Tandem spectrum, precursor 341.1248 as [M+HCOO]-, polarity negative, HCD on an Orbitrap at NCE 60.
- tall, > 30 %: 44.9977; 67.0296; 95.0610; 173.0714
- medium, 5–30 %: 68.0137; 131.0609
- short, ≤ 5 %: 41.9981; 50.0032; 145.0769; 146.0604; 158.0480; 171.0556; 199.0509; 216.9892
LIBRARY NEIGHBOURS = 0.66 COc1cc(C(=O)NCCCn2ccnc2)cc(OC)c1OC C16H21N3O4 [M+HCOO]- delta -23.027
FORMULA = C16H16N4O2
DIAGNOSTIC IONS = 41.9981 = cyanate
GROUPS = amide, benzene ring, pyrazole
SMILES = CCn1cc(C(=O)Nc2cc(-c3ncco3)ccc2C)cn1
